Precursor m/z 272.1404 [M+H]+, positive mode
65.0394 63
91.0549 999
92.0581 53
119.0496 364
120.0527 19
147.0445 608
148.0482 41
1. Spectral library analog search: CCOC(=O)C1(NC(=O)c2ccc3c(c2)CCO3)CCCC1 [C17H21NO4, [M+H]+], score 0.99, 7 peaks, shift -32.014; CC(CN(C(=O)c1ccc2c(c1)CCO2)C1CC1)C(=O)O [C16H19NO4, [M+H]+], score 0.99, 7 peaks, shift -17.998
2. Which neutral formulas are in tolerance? C9H23Cl2N5 (+0.3 ppm), C8H17N9S (+1.3 ppm), C15H17N3O2 (+3.9 ppm); 19 CHNOPSFCl formulas within 10 ppm
3. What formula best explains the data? C15H17N3O2
4. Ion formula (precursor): C15H18N3O2+
5. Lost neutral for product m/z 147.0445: C6H11N3
6. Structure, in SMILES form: CC(Cn1cccn1)NC(=O)c1ccc2c(c1)CCO2
7. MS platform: Bruker timsTOF Pro 2
8. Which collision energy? 60 eV
